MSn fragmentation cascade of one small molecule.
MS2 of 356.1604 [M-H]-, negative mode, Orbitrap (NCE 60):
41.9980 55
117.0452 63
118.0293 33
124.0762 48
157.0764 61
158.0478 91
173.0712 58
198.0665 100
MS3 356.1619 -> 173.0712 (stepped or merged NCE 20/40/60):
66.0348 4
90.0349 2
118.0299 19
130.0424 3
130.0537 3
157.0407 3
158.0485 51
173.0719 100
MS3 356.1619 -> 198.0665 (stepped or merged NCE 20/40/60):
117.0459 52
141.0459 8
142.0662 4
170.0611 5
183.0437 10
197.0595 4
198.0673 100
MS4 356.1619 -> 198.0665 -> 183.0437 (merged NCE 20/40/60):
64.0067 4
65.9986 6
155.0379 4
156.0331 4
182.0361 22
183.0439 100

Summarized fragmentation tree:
C19H22N3O4- -(C9H13NO3)-> C10H9N2O-
C19H22N3O4- -(C8H14O3)-> C11H8N3O- -(CH3)-> C10H5N3O-
Question: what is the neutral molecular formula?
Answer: C19H23N3O4
Question: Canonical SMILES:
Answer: COc1ccccc1-c1nn(C)cc1C(=O)NC1CCC(C(=O)O)CC1
